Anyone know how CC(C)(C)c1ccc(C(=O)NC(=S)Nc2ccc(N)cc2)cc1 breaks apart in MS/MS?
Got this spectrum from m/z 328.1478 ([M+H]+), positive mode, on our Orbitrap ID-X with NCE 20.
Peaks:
#1 [328.148,98] C18H22N3OS+
#2 [178.123,1000] C11H16NO+
#3 [161.096,258] C11H13O+
#4 [151.032,340] C7H7N2S+
#5 [109.076,99] C6H9N2+
